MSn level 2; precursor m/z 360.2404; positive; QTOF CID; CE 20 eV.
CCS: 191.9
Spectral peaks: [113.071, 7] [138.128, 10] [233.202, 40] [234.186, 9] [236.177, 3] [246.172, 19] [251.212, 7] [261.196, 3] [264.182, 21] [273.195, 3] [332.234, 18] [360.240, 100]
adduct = [M+H]+
formula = C19H29N5O2
smiles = C1CN(C(=O)C2CC(C)C2)CC(CNC(=O)c2cn(C)nn2)C12CCC2
